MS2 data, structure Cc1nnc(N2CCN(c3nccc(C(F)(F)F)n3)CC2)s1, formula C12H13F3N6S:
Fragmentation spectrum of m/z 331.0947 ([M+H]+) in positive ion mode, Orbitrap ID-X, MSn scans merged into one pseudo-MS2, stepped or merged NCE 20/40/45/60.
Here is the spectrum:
ABUNDANT, above 30% of base peak: 331.095 [C12H14F3N6S+]; 190.059 [C7H7F3N3+]; 142.043 [C5H8N3S+]; 216.074 [C9H9F3N3+]
LESS ABUNDANT, 5-30%: 71.990; 169.045; 99.001 [C3H3N2S+]; 170.052 [C7H6F2N3+]; 119.048; 165.027; 57.975; 100.019
LOW ABUNDANCE, below 5%: 42.034 [C2H4N+]; 93.045; 288.053 [C10H9F3N5S+]; 141.029; 94.040 [C4H4N3+]; 163.048; 140.045; 74.006
